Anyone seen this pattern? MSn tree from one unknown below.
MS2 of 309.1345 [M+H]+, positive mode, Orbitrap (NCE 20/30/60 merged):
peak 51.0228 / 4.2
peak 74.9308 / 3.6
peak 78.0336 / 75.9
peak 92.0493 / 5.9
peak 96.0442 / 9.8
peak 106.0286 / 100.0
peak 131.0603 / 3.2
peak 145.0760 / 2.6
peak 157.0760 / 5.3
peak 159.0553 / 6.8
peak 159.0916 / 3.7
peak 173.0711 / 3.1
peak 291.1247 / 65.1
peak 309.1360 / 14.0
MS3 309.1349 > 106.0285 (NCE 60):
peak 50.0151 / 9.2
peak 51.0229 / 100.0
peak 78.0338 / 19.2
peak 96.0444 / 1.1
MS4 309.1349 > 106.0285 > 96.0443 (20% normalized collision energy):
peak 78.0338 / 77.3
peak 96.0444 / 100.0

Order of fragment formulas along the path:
C17H17N4O2+ -(C11H13N3O)-> C6H4NO+
- Neutral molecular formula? C17H16N4O2
- Which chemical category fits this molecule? Azoles / Pyrazoles
- SMILES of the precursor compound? Cc1c(NC(=O)c2cccnc2)c(=O)n(-c2ccccc2)n1C
- What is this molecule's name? nifenazone
